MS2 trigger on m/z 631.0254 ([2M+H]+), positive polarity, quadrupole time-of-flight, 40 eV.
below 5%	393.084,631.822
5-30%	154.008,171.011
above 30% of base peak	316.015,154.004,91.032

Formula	C11H10ClN3O4S
Smiles	Cn1cnc(S(=O)(=O)Nc2ccc(C(=O)O)c(Cl)c2)c1
